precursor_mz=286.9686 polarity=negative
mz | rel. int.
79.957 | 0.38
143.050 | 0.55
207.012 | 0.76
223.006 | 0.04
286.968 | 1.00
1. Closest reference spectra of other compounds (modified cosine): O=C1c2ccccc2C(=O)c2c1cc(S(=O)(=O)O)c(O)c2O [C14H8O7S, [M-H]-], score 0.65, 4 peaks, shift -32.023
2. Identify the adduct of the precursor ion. [M-H]-
3. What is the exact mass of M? 287.9762
4. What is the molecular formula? C10H8O6S2
5. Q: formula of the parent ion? C10H7O6S2-
6. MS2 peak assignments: 207.012 C10H7O3S-, 79.957 O3S-
7. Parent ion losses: O3S (sulfur trioxide) to 207.012
8. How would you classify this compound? Naphthalene sulfonic acids and derivatives
9. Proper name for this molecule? 1,5-NAPHTHALENEDISULFONIC ACID
10. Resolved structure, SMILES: O=S(=O)(O)c1cccc2c(S(=O)(=O)O)cccc12
11. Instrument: Orbitrap ID-X
12. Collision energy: stepped or merged NCE 20/45/60
